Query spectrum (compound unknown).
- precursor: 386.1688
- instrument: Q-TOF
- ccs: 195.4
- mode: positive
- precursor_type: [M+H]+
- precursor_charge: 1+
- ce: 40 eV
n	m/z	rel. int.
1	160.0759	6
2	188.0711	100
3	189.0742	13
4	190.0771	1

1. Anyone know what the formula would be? C21H21F2N3O2
2. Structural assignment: O=C(NC1CCN(c2c(F)cccc2F)C1)c1ccc(N2CCCC2=O)cc1
